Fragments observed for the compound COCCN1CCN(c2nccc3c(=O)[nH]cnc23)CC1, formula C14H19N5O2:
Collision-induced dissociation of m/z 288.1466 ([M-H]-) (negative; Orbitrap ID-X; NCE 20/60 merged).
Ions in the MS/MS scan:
30-100%: 187.0617 [C9H7N4O-] / 288.1465 [C14H18N5O2-]
5-30%: 159.0431 [C8H5N3O-] / 160.0383 [C7H4N4O-] / 173.0461 [C8H5N4O-] / 185.0461 [C9H5N4O-]
0-5%: 161.0462 [C7H5N4O-]
